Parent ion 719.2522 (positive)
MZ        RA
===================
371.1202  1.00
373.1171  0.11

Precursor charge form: [2M+Na]+. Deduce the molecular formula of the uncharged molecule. C18H21FN2O2S. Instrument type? Bruker timsTOF Pro 2. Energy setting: 20 eV. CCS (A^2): 260.9.
